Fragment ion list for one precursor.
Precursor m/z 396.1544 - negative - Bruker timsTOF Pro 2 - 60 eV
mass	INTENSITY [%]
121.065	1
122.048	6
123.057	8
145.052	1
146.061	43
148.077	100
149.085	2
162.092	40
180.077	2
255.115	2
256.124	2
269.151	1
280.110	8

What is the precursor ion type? [M-H]-. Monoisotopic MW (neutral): 397.1613. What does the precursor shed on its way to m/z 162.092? C9H9F3N2O2. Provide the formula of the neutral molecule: C19H22F3N3O3. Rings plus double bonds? 9. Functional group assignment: amide; benzene ring; trifluoromethyl. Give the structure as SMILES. c1(C)cc(CN(C)C(=O)c2nc(C)c(C)[nH]c2=O)cc(C)c1OCC(F)(F)F.
